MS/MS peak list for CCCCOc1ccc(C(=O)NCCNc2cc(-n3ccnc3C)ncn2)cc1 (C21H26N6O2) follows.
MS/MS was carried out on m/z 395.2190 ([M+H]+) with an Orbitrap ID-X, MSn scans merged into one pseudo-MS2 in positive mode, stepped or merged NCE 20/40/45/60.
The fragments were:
peaks = [(57.0698, 29), (65.0385, 999), (67.0290, 228), (81.0446, 46), (83.0603, 158), (93.0334, 50), (105.0696, 37), (108.0555, 44), (111.0440, 179), (121.0283, 974), (121.0394, 240), (149.0821, 22), (164.0705, 144), (176.0931, 382), (177.0910, 133), (220.1332, 169), (395.2189, 266)]
